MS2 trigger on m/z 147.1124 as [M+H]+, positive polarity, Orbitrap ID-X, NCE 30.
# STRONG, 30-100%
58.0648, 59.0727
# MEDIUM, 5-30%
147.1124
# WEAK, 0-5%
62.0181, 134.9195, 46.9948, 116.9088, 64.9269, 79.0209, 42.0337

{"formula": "C6H15N2O2+", "smiles": "C[N+](C)(C)NCCC(=O)O", "name": "Mildronate"}
